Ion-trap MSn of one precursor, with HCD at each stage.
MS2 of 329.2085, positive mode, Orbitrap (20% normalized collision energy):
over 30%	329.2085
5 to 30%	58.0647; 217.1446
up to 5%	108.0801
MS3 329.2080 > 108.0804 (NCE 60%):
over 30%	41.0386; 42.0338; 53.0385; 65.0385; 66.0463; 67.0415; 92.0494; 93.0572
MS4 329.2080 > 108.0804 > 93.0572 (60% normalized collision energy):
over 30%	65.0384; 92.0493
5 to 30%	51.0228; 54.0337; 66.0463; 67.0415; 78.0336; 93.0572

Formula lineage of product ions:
C17H25N6O+ -(C10H15N5O)-> C7H10N+ -(CH3)-> C6H7N+
adduct	[M+H]+
formula	C17H24N6O
smiles	Cc1ccc(N2CC3CN(Cc4nc(C(C)C)no4)CC3C2)nn1
